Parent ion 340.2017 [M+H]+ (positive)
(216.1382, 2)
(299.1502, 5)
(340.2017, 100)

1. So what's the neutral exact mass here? 339.1947
2. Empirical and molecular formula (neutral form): C20H25N3O2
3. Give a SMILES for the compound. COc1cnccc1N1CCN(C(=O)C(C)Cc2ccccc2)CC1
4. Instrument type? Orbitrap ID-X
5. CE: NCE 20%
